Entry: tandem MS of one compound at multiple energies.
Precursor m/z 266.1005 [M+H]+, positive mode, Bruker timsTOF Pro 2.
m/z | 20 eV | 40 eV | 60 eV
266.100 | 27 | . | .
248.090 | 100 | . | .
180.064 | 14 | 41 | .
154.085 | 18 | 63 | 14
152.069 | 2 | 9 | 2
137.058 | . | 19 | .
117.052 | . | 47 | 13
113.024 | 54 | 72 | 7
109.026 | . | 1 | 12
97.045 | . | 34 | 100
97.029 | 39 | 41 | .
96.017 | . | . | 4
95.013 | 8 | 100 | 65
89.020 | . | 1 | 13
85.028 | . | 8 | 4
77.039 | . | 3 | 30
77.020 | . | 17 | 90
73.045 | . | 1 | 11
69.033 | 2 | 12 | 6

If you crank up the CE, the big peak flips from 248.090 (C11H13F3NO2+) to 97.045 (C6H6F+).
formula	C11H14F3NO3
smiles	O=C(O)C1(C(=O)N2CCCC(C(F)(F)F)C2)CC1
